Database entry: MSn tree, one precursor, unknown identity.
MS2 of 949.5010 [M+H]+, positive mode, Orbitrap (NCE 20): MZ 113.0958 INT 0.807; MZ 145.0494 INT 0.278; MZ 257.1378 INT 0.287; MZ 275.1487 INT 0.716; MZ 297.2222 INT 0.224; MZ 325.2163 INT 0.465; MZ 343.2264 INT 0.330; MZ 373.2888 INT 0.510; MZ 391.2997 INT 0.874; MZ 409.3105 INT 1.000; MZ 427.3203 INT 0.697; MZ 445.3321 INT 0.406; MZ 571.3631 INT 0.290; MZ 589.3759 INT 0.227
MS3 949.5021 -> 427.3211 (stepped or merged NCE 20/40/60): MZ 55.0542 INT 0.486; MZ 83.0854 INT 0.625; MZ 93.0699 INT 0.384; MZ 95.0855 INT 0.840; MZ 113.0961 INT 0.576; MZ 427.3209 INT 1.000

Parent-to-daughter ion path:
C46H77O20+ -(C18H34O17)-> C28H43O3+
Q: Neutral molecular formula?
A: C46H76O20
Q: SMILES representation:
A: CC(C)=C(C)CC(O)C(C)C1CCC2C3C4OC4C4(O)CC(OC5OC(CO)C(OC6OC(CO)C(OC7OC(CO)C(O)C(O)C7O)C(O)C6O)C(O)C5O)CC(O)C4(C)C3CCC12C
